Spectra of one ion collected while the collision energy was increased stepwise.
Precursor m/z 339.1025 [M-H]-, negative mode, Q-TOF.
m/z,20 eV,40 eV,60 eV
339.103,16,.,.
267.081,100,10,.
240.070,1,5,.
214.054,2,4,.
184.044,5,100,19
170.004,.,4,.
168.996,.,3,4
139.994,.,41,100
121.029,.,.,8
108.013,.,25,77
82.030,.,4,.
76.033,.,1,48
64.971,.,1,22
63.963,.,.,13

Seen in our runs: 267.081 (C12H15N2O3S-) tops the low-energy scan, 139.994 (C6H4O2S-) tops the high-energy scan.
- For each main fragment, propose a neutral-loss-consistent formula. 267.081 C12H15N2O3S-, 184.044 C8H10NO2S-, 139.994 C6H4O2S-, 108.013 C2H6NO2S-, 76.033 C6H4-, 64.971 HO2S-, 63.963 O2S-
- Elemental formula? C15H20N2O5S
- Proposed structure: CN(C)S(=O)(=O)c1ccc(C(=O)N(CCC(=O)O)C2CC2)cc1
- Identify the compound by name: 3-{N-cyclopropyl-1-[4-(dimethylsulfamoyl)phenyl]formamido}propanoic acid
